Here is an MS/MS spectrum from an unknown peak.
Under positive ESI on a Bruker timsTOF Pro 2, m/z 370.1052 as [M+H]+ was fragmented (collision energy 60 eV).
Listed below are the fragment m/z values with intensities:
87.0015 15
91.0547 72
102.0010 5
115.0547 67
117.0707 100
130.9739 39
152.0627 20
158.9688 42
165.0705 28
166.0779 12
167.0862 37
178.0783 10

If [M+H]+ is correct, the neutral compound is 370.1052 - 1.0073 = 369.0979 Da.
Entry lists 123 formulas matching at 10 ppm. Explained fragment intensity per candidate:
C12H16F4N5O2P +0.4 ppm, 99%
C16H20FN3O2S2 -0.5 ppm, 100%
C19H19N3OS2 +2.6 ppm, 100%
Fragment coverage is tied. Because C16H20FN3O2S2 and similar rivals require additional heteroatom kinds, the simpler C19H19N3OS2 is chosen (+2.6 ppm; RDBE 12).
Assign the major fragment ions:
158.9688 C4H3N2OS2+, loss of C15H17N
130.9739 C3H3N2S2+, loss of C16H17NO
117.0707 C9H9+, loss of C10H11N3OS2
115.0547 C9H7+, loss of C10H13N3OS2
91.0547 C7H7+, loss of C12H13N3OS2; benzyl/tropylium
Cleaved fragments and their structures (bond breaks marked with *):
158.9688 *C(=O)CSc1nncs1
130.9739 *CSc1nncs1
Annotated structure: N-(3,3-diphenylpropyl)-2-(1,3,4-thiadiazol-2-ylsulfanyl)acetamide (C19H19N3OS2), O=C(CSc1nncs1)NCCC(c1ccccc1)c1ccccc1
